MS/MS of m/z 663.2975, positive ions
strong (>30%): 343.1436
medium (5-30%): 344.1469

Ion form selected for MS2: [2M+Na]+. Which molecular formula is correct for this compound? C17H21FN2O3. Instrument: Bruker timsTOF Pro 2. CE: 20/40/60 eV combined. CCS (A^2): 249.6.
